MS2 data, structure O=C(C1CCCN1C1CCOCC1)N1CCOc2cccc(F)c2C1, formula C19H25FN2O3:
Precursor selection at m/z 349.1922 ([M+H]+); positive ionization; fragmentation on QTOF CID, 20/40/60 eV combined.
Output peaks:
dominant (over 30%)	154.123 [C9H16NO+], 349.193 [C19H26FN2O3+]
intermediate (5 to 30%)	110.097 [C7H12N+], 84.082 [C5H10N+]
minor (up to 5%)	70.066 [C4H8N+], 180.083 [C10H11FNO+]
